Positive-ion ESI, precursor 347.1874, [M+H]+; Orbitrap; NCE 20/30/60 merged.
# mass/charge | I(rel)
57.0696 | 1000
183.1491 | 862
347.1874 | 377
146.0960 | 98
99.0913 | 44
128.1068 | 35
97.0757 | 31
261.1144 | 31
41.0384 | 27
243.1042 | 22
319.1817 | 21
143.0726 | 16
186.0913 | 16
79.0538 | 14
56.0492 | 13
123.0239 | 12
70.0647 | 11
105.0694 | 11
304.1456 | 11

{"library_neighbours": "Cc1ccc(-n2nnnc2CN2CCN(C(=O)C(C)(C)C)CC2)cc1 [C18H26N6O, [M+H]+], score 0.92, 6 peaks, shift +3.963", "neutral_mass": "346.1805", "formula": "C18H23FN4O2", "fragments": "183.1491 C10H19N2O+; 99.0913 C5H11N2+; 57.0696 C4H9+", "diagnostic_ions": "57.0696 = butyl cation", "smiles": "CC(C)(C)C(=O)N1CCN(Cc2noc(-c3ccc(F)cc3)n2)CC1"}
